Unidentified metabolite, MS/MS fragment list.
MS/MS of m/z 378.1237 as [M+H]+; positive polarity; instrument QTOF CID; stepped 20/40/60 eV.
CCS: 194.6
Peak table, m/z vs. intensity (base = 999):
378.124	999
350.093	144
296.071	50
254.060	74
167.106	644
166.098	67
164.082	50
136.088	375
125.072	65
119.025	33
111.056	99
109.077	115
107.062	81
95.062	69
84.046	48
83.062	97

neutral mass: 377.1158
precursor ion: C16H20N5O4S+
fragments: 350.093 C14H16N5O4S+, 136.088 C7H10N3+, 109.077 C6H9N2+
neutral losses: C2H4 (ethylene) to 350.093
formula: C16H19N5O4S
rdbe: 10
groups: sulfonamide; pyridine; morpholine; pyrazole
name: 4-({3-ethyl-[1,2]oxazolo[5,4-b]pyridin-5-yl}sulfonyl)-2-(1-methyl-1H-pyrazol-4-yl)morpholine
smiles: CCc1noc2ncc(S(=O)(=O)N3CCOC(c4cnn(C)c4)C3)cc12
